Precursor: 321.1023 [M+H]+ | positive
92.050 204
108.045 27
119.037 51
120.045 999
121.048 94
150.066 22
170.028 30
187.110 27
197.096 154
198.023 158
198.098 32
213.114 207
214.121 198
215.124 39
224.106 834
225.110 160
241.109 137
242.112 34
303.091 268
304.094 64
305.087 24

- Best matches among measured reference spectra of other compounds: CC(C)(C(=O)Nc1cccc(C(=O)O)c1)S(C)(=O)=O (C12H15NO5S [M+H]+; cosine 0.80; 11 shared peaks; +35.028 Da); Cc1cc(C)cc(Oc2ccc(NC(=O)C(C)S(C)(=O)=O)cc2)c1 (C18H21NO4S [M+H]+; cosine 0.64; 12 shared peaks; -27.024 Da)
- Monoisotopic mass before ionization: 320.0943
- Give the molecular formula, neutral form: C14H16N4O3S
- Fragment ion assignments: 303.091 C14H15N4O2S+, 213.114 C12H13N4+, 120.045 C7H6NO+
- Compound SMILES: CS(=O)(=O)Nc1cccc(C(=O)Nc2cc3n(n2)CCC3)c1
- Compound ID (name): 3-methanesulfonamido-N-{4H,5H,6H-pyrrolo[1,2-b]pyrazol-2-yl}benzamide
- Which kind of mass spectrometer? Bruker timsTOF Pro 2
- Collision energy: 40 eV
- CCS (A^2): 178.7
